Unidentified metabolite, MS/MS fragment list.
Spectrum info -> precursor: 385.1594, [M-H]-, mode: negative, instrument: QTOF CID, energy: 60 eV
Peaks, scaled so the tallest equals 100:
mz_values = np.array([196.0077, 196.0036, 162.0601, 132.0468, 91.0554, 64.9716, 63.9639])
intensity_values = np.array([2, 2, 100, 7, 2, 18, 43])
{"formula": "C21H26N2O3S", "rdbe": "10", "smiles": "O=C(NCCc1ccccc1)c1cccc(S(=O)(=O)N2CCCCCC2)c1"}
